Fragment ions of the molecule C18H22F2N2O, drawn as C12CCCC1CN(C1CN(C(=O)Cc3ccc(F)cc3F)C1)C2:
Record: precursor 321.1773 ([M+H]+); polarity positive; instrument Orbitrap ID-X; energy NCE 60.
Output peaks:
> 30 %:
124.1118 [C8H14N+] 127.0351 [C7H5F2+] 150.1276 [C10H16N+]
5–30 %:
56.0492 [C3H6N+] 58.0649 [C3H8N+] 67.0539 [C5H7+] 68.0491 [C4H6N+] 70.0648 [C4H8N+] 81.0695 [C6H9+] 93.0695 [C7H9+] 95.0852 [C7H11+] 136.1120 [C9H14N+] 151.1228 [C9H15N2+] 166.1465 [C10H18N2+]
≤ 5 %:
44.0493 [C2H6N+] 79.0539 [C6H7+] 108.0804 [C7H10N+] 110.0962 [C7H12N+] 138.1278 [C9H16N+] 212.0883 [C11H12F2NO+]
